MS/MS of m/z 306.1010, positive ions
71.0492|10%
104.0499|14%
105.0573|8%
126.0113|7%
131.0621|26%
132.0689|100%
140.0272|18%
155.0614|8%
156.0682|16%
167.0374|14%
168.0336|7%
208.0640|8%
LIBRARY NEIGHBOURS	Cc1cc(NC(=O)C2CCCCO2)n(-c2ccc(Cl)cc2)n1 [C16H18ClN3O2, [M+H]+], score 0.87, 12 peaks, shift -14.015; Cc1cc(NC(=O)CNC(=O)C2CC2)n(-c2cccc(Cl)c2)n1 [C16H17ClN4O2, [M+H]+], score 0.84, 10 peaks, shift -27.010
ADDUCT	[M+H]+
FORMULA	C15H16ClN3O2
PRECURSOR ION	C15H17ClN3O2+
FRAGMENTS	208.0640 C10H11ClN3+; 156.0682 C10H8N2+; 71.0492 C4H7O+
SMILES	Cc1cc(NC(=O)C2CCCO2)n(-c2ccc(Cl)cc2)n1
INSTRUMENT	Bruker timsTOF Pro 2
COLLISION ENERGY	60 eV
CCS	170.1
